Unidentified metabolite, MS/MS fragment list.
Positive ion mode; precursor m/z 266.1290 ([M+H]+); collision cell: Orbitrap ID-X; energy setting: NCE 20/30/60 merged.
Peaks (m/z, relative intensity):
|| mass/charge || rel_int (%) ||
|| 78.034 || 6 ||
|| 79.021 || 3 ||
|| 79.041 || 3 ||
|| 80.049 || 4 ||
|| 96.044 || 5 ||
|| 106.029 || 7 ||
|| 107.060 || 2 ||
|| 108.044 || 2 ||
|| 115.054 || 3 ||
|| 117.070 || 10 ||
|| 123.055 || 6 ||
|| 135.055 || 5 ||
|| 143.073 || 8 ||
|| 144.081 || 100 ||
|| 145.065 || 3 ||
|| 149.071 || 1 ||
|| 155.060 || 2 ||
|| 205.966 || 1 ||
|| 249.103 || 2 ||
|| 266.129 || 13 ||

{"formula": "C16H15N3O", "name": "Nicotredole", "smiles": "O=C(NCCc1c[nH]c2ccccc12)c1cccnc1"}
